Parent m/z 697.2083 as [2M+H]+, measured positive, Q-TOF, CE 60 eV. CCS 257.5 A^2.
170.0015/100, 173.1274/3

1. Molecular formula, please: C16H17ClN4O3
2. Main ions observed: 170.0015 C7H5ClNO2+
3. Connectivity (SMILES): o1nc(C2CC2)nc1C1CCN(C(=O)c2cnc(OC)c(Cl)c2)C1
